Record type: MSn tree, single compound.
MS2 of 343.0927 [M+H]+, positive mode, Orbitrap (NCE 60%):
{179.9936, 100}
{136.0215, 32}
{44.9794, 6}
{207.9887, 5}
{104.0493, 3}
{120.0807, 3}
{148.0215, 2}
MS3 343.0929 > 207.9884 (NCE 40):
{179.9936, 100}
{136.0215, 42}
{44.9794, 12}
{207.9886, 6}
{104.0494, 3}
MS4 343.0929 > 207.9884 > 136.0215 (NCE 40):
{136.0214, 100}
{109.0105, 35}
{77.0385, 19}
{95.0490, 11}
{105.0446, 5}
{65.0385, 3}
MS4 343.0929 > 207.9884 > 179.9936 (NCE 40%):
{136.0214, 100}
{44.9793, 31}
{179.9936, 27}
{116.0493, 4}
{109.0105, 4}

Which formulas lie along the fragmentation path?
C18H19N2OS2+ -(C9H13N)-> C9H6NOS2+ -(C2OS)-> C7H6NS+
C18H19N2OS2+ -(C9H13N)-> C9H6NOS2+ -(CO)-> C8H6NS2+
Molecular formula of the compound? C18H18N2OS2. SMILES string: CCc1cccc(C)c1NC(=O)CSc1nc2ccccc2s1.
